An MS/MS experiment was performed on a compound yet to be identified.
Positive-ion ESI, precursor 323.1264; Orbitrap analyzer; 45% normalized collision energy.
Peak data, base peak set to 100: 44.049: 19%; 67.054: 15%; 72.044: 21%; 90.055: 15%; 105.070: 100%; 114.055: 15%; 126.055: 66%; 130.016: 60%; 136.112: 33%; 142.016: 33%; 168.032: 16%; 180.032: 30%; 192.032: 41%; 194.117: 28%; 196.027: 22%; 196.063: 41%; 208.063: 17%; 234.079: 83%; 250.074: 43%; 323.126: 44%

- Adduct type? [M+H]+
- What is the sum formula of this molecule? C15H19ClN4O2
- Proposed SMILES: CN1CC2(CC3CCC(C2)N3c2ncc(Cl)cn2)OCC1=O
